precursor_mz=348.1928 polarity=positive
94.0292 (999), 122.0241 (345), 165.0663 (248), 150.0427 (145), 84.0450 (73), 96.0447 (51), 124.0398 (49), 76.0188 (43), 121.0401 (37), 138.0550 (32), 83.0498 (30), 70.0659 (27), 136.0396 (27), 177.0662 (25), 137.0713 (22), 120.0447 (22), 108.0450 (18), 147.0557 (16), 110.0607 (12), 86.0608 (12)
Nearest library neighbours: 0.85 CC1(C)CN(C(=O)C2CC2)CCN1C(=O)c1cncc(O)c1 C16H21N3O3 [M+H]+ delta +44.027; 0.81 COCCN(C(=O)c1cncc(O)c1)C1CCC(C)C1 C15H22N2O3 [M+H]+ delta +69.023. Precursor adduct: [M+H]+. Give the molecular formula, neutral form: C18H25N3O4. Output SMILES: CC(C)Oc1cncc(C(=O)NC2CCN(C3CCOCC3)C2=O)c1. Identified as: N-[1-(oxan-4-yl)-2-oxopyrrolidin-3-yl]-5-(propan-2-yloxy)pyridine-3-carboxamide. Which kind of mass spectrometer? Bruker timsTOF Pro 2. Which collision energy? 60 eV. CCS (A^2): 198.5.
